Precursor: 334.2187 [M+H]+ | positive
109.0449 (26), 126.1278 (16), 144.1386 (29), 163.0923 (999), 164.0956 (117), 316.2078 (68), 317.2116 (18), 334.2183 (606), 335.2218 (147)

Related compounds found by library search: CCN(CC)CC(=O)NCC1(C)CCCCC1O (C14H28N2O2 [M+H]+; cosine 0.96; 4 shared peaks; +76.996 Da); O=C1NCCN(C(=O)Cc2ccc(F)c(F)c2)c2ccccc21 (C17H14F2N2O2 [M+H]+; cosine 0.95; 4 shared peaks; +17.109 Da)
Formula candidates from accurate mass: C20H28FNO2 (+3.0 ppm), C12H27N7O4 (-3.1 ppm), C20H31NOS (-3.6 ppm), C15H26F3N5 (-7.8 ppm); 13 CHNOPSFCl formulas within 10 ppm
What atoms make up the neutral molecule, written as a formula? C20H28FNO2
What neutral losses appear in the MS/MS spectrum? H2O (water) to 316.2078
Structure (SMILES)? O=C(NCC1CCCC(CO)C1)C1(c2ccccc2F)CCCC1
MS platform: Bruker timsTOF Pro 2
CE: 20 eV
CCS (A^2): 179.4
